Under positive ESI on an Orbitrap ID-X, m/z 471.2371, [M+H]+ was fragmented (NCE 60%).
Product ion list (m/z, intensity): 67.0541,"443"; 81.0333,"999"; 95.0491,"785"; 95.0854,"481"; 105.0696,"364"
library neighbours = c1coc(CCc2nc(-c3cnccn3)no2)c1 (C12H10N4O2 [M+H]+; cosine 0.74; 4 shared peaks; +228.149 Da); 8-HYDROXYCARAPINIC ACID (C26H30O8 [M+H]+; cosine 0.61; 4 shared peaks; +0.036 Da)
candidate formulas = C12H33ClF2N10O5 (+1.3 ppm), C27H34O7 (-1.3 ppm), C29H28F2N4 (+3.4 ppm); 90 CHNOPSFCl formulas within 5 ppm
formula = C27H34O7
rdbe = 11
class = Triterpenoids
smiles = C=C1C2CCC3(C)C(c4ccoc4)OC(=O)CC13OC1CC(=O)C(C)(C)C(CC(=O)OC)C12C
name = Methyl angolensate
